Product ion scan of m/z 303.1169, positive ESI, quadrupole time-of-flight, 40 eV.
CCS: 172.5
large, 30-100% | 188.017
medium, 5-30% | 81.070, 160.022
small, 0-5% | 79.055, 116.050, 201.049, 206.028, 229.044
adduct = [M+H]+
neutral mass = 302.1089
fragments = 229.044 C12H9N2OS+, 206.028 C10H8NO2S+, 201.049 C11H9N2S+, 188.017 C10H6NOS+, 160.022 C9H6NS+, 81.070 C6H9+
formula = C16H18N2O2S
smiles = CC1(C)CC(NC(=O)c2csc(-c3ccccc3)n2)CO1
